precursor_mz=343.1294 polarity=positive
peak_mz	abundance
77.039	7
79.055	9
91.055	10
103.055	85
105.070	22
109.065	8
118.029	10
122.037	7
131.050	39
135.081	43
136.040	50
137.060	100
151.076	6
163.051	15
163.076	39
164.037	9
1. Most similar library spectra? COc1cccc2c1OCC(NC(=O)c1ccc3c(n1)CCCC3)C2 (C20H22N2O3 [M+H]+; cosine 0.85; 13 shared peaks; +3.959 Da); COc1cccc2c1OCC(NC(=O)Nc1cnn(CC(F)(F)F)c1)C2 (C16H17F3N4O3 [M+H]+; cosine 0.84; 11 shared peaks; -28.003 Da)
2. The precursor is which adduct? [M+H]+
3. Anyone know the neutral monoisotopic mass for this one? 342.1216
4. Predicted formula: C18H18N2O5
5. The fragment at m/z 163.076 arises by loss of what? C8H8N2O3
6. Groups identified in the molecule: carboxylic acid; amide; methoxy; benzene ring; pyridine
7. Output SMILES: COc1cccc2c1OCC(NC(=O)c1ccc(C(=O)O)c(C)n1)C2
8. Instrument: Bruker timsTOF Pro 2
9. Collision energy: 40 eV
10. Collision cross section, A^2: 187.4
